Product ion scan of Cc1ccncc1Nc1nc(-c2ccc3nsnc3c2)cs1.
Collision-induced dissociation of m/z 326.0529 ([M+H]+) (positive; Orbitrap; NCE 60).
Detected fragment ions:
| mz | Relative | annotation |
| :-: | :-: | :-: |
| 80.0494 | 14 | C5H6N+ |
| 93.0571 | 39 | C6H7N+ |
| 107.0603 | 26 | C6H7N2+ |
| 117.0446 | 7 |  |
| 119.0602 | 13 |  |
| 131.0603 | 42 |  |
| 132.0681 | 97 |  |
| 133.0634 | 100 |  |
| 134.0712 | 71 |  |
| 149.0166 | 45 |  |
| 150.0245 | 20 |  |
| 191.9809 | 80 |  |
| 192.9887 | 71 |  |
| 219.9998 | 7 | C9H6N3S2+ |
| 231.9996 | 18 |  |
| 278.0498 | 7 |  |
| 292.0652 | 62 |  |
| 299.0425 | 8 |  |
| 309.0261 | 10 | C15H9N4S2+ |
| 326.0526 | 30 | C15H12N5S2+ |
